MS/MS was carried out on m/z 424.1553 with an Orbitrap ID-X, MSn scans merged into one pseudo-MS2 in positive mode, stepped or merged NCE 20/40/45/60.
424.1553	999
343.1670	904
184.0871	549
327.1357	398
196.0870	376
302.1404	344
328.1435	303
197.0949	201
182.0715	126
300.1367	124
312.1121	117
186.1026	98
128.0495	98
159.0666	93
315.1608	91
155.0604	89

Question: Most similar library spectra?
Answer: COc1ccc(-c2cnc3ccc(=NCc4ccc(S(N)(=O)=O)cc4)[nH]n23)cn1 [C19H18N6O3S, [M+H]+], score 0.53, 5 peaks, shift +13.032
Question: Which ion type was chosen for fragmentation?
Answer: [M+H]+
Question: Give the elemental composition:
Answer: C20H21N7O2S
Question: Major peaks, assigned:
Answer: 343.1670 C20H19N6+; 327.1357 C19H15N6+; 184.0871 C11H10N3+
Question: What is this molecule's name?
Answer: VEGFR-2-IN-6
Question: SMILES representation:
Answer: c1(N(C)c2ccc3c(C)[nH]nc3c2)ccnc(Nc2ccc(C)c(S(N)(=O)=O)c2)n1
